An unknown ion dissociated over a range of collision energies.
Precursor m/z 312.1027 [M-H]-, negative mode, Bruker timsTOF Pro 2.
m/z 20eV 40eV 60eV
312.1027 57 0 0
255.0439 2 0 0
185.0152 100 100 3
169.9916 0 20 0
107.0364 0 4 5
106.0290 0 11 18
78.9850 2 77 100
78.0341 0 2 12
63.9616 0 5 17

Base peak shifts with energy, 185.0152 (C7H7NO3S-) first, then 78.9850 (CH3O2S-) at the top of the ramp.
- MS2 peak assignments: 185.0152 C7H7NO3S-, 169.9916 C6H4NO3S-, 106.0290 C6H4NO-, 78.9850 CH3O2S-, 78.0341 C5H4N-, 63.9616 O2S-
- What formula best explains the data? C13H19N3O4S
- Report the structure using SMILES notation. N(CCOc1ccc(NS(C)(=O)=O)cc1)C(=O)N1CCC1
